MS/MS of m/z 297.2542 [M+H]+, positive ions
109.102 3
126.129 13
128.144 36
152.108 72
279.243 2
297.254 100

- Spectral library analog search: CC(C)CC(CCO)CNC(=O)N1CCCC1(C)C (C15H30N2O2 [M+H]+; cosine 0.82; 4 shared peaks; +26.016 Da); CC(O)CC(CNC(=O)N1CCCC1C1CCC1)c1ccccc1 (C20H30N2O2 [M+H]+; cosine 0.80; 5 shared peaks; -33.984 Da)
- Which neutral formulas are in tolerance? C17H32N2O2 (+1.8 ppm), C10H29FN8O (+7.0 ppm)
- From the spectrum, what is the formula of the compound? C17H32N2O2
- Proposed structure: CC(C)CC(CCO)CNC(=O)N1CCC2CCCCC21
- MS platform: Bruker timsTOF Pro 2
- Collision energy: 20 eV
- Collision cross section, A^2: 178.7
